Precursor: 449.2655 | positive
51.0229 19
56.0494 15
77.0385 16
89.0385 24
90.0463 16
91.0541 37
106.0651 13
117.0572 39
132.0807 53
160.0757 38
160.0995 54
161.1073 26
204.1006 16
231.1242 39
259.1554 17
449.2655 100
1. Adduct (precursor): [M+H]+
2. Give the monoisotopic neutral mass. 448.2587
3. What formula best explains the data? C25H32N6O2
4. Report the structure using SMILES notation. Cc1cc(C)nc(-n2nc(C(C)(C)C)cc2OCC(=O)N2CCN(c3ccccc3)CC2)n1
5. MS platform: Orbitrap ID-X, MSn scans merged into one pseudo-MS2
6. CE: merged NCE 20/40/45/60
